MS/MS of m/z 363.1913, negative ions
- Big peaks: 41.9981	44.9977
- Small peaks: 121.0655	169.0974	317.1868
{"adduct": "[M+HCOO]-", "candidate_formulas": "C18H29ClF2 (+1.6 ppm), C8H24F2N8O3 (-2.7 ppm), C16H28F2N2S (-3.2 ppm), C18H26N2O3 (-3.9 ppm); 10 CHNOPSFCl formulas within 5 ppm", "formula": "C18H26N2O3", "precursor_ion": "C19H27N2O5-", "fragments": "317.1868 C18H25N2O3-, 121.0655 C8H9O-, 41.9981 CNO-", "neutral_losses": "CH2O2 (formic acid from the adduct) to 317.1868", "smiles": "Cc1cc(CCNC(=O)N2CCC3(CCOC3)C2)cc(C)c1O", "instrument": "Orbitrap ID-X", "collision_energy": "NCE 60"}
